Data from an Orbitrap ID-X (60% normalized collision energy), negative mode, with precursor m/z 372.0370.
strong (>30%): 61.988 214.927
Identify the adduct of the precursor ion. [M+Cl]-. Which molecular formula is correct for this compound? C16H20BrNO2. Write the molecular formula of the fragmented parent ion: C16H20BrClNO2-. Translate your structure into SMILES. O=C(Cc1ccc(Br)cc1)NC1CCC12CCOCC2.
